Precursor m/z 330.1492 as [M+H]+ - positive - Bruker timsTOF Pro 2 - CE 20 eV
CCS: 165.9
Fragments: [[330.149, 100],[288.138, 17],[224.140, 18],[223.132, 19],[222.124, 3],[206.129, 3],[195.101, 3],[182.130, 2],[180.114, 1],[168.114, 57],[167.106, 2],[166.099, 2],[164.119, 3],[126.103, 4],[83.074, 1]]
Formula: C14H23N3O4S
Groups: amide, piperidine
Smiles: Cc1nc(C2CCCN(C(=O)C(C)S(=O)(=O)C(C)C)C2)no1
